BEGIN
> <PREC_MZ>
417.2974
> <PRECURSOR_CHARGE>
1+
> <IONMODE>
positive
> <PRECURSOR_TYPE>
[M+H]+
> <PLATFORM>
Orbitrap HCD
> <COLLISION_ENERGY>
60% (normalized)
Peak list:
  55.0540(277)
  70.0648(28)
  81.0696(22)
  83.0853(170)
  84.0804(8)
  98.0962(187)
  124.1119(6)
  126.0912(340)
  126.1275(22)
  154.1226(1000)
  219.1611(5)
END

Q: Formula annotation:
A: C22H36N6O2
Q: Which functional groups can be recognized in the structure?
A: amide; aniline nitrogen; piperidine
Q: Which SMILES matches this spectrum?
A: C1CCCN(C(=O)CCn2c(C3CCCC3)nnc2N2CCC(C(N)=O)CC2)CC1
